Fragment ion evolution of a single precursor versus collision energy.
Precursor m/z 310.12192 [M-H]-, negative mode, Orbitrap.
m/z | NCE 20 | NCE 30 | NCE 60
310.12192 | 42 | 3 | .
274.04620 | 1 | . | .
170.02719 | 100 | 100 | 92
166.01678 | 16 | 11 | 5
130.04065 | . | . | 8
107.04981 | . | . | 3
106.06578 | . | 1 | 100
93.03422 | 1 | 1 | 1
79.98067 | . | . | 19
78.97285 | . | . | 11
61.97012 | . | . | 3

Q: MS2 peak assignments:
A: 170.02719 C7H8NO2S-; 79.98067 H2NO2S-; 78.97285 HNO2S-
Q: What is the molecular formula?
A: C14H21N3O3S
Q: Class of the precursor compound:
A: Benzenoids > Benzene and substituted derivatives > Benzenesulfonamides
Q: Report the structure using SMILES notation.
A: Cc1ccc(S(=O)(=O)NC(=O)NN2CCCCCC2)cc1
Q: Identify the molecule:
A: tolazamide
